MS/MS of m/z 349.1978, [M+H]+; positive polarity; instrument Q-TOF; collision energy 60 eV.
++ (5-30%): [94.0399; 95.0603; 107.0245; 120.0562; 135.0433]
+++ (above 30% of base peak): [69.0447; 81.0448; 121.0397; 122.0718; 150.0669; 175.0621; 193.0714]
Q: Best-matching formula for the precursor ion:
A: C16H25N6O3+
Q: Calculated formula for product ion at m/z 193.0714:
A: C8H9N4O2+
Q: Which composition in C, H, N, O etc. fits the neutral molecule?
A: C16H24N6O3
Q: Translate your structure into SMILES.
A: CC(C)C(=O)N1CCN(Cc2nc3c(c(=O)[nH]c(=O)n3C)n2C)CC1
Q: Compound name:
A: 3,7-dimethyl-8-{[4-(2-methylpropanoyl)piperazin-1-yl]methyl}-2,3,6,7-tetrahydro-1H-purine-2,6-dione
